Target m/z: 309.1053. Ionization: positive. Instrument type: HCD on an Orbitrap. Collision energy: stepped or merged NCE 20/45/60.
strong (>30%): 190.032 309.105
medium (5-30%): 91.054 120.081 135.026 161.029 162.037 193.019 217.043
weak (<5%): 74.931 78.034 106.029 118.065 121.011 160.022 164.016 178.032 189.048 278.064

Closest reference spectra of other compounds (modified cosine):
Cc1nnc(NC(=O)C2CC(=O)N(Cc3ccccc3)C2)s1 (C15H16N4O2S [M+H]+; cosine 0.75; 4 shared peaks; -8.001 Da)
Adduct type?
[M+H]+
Neutral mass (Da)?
308.0983
Possible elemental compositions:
C10H12N8O4 (-0.4 ppm), C9H20Cl2F2N4O (-0.6 ppm), C18H16N2OS (-1.0 ppm), C12H21ClF4S (-2.7 ppm), C15H17FN2O2S (-4.7 ppm); 26 CHNOPSFCl formulas within 5 ppm
From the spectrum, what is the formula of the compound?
C18H16N2OS
What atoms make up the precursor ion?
C18H17N2OS+
Interpreted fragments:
217.043 C11H9N2OS+, 190.032 C10H8NOS+, 162.037 C9H8NS+, 161.029 C9H7NS+, 120.081 C8H10N+, 91.054 C7H7+
Identify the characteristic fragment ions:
91.054 = benzyl/tropylium
Which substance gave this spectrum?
N-BENZYL-N-METHYL-6-(THIOPHEN-2-YL)PYRIDINE-3-CARBOXAMIDE
Enter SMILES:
CN(Cc1ccccc1)C(=O)c1ccc(-c2cccs2)nc1
